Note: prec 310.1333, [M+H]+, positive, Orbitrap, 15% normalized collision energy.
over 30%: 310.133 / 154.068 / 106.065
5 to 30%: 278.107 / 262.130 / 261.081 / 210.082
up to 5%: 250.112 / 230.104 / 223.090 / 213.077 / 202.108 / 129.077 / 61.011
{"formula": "C13H19N5O2S", "smiles": "COCc1nc(NC(=O)C(CCSC)n2cccc2)n[nH]1"}
